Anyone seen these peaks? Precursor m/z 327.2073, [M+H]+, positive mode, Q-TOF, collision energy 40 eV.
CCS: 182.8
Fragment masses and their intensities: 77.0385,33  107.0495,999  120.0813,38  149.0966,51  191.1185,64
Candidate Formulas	C20H26N2O2 (+1.8 ppm), C18H31O3P (-3.2 ppm), C14H31ClN2O4 (+8.5 ppm); 26 CHNOPSFCl formulas within 10 ppm
Formula	C20H26N2O2
Fragments	191.1185 C11H15N2O+, 149.0966 C10H13O+, 107.0495 C7H7O+
Smiles	CCCOc1ccc(CNc2cc(C(=O)NCC)ccc2C)cc1
